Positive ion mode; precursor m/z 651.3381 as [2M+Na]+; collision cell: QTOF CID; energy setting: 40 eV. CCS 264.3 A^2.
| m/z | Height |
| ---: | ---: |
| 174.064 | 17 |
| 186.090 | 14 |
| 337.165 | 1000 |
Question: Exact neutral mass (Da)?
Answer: 314.1743
Question: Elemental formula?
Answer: C17H22N4O2
Question: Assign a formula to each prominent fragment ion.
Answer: 337.165 C17H22N4NaO2+
Question: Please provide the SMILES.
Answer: CC(C)n1ccc(NC(=O)N2CCOC(c3ccccc3)C2)n1
